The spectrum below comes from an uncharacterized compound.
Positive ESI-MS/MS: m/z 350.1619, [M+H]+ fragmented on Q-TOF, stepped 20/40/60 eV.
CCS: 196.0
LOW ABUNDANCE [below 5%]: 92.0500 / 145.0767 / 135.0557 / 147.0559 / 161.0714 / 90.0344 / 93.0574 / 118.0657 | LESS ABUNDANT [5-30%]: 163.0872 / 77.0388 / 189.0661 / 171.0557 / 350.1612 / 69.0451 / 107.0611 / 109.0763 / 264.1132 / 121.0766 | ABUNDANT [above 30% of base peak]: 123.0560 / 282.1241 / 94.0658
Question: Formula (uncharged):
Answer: C19H19N5O2
Question: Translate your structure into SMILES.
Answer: O=C(CCn1cccn1)Nc1ccc(NC(=O)Nc2ccccc2)cc1
